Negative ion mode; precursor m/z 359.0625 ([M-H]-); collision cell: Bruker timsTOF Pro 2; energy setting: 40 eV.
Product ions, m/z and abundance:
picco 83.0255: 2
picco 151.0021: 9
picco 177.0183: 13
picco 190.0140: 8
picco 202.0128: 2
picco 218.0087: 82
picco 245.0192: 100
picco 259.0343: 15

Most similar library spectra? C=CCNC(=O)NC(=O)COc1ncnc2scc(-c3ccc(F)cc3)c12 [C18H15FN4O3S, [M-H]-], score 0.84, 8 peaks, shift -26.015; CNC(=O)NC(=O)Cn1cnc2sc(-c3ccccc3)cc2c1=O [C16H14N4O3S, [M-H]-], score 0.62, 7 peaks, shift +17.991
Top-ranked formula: C16H13FN4O3S
What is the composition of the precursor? C16H12FN4O3S-
Formula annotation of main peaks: 259.0343 C13H8FN2OS-, 245.0192 C12H6FN2OS-
Unsaturation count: 12
In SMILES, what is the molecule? CNC(=O)NC(=O)COc1ncnc2scc(-c3ccc(F)cc3)c12
